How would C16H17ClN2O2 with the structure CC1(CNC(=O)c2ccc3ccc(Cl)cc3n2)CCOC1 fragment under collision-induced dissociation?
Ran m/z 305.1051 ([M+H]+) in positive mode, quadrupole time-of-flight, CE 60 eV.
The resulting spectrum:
(99.024,25); (126.035,107); (127.042,180); (135.001,35); (154.041,35); (162.011,999); (180.022,24)
CCS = 171.6
